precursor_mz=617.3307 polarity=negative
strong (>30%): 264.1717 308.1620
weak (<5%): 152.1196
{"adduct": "[2M-H]-", "neutral_mass": "309.1689", "formula": "C15H23N3O4", "fragments": "308.1620 C15H22N3O4-; 264.1717 C14H22N3O2-", "groups": "carboxylic acid, amide, pyrazole", "smiles": "C1COCCC1(C(=O)O)C(=O)Nc1cc(C(C)(C)C)nn1C", "instrument": "Bruker timsTOF Pro 2", "collision_energy": "20 eV", "ccs": "258.2"}
